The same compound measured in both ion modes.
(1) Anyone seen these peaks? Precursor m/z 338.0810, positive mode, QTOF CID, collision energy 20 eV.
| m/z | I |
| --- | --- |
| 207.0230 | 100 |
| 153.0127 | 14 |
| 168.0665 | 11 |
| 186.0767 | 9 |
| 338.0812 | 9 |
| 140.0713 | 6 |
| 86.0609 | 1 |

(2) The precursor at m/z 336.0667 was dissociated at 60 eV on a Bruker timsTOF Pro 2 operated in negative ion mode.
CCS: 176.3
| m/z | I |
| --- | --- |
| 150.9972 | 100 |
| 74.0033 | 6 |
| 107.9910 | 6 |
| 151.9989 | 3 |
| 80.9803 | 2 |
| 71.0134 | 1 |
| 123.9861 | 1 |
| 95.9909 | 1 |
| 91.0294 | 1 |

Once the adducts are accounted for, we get 337.0737 from 338.0810 as [M+H]+, 337.0740 from 336.0667 as [M-H]-.
FORMULA: C14H15N3O5S
FRAGMENTS: from the [M-H]- precursor, 150.9972 C6H3N2OS-
SMILES: O=C(O)C1COCCN1C(=O)CCn1cnc2sccc2c1=O
